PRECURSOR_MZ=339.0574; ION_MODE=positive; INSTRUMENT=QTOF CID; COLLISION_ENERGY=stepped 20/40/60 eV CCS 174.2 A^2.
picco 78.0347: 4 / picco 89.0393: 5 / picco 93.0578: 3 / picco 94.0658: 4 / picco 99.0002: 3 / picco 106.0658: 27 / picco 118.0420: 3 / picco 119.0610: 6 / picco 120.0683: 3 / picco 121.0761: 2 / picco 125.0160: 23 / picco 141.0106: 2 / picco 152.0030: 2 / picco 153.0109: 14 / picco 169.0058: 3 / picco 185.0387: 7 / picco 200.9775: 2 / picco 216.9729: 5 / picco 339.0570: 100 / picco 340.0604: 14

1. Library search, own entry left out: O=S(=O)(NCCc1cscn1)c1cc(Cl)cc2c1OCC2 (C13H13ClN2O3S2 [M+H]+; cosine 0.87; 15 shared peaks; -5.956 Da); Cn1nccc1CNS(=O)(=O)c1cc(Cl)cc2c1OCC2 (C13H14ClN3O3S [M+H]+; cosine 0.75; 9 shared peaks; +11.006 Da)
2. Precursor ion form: [M+H]+
3. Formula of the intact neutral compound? C15H15ClN2O3S
4. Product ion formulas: 153.0109 C8H6ClO+, 125.0160 C7H6Cl+, 106.0658 C7H8N+
5. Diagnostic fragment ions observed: 125.0160 = chlorobenzyl
6. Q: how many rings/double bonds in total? 9
7. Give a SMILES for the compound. O=S(=O)(NCCc1ccccn1)c1cc(Cl)cc2c1OCC2
8. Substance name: 5-chloro-N-[2-(pyridin-2-yl)ethyl]-2,3-dihydro-1-benzofuran-7-sulfonamide
